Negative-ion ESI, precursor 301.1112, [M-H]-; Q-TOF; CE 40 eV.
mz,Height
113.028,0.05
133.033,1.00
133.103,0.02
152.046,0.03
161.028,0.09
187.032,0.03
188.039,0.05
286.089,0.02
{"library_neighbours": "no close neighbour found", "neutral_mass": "302.1179", "candidate_formulas": "C15H15FN4O2 (+1.9 ppm), C10H15F5N4O (+6.2 ppm), C12H25ClFO3P (-9.6 ppm); 42 CHNOPSFCl formulas within 10 ppm", "formula": "C15H15FN4O2", "fragments": "133.033 C8H4FN-", "groups": "amide, methoxy, benzene ring, indole, pyrazole, aryl fluoride", "name": "4-fluoro-N-(5-methoxy-1,3-dimethyl-1H-pyrazol-4-yl)-1H-indole-2-carboxamide", "smiles": "COc1c(NC(=O)c2cc3c(F)cccc3[nH]2)c(C)nn1C"}
